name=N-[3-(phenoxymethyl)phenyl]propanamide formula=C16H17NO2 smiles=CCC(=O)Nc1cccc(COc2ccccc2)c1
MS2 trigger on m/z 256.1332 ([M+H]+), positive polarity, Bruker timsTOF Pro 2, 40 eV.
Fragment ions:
BEGIN PEAKS
(77.0391,23) C6H5+
(79.0546,12) C6H7+
(94.0655,11) C6H8N+
(106.0655,52) C7H8N+
(107.0494,100) C7H7O+
(162.0916,9) C10H12NO+
END PEAKS
Ion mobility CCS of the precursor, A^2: 165.1
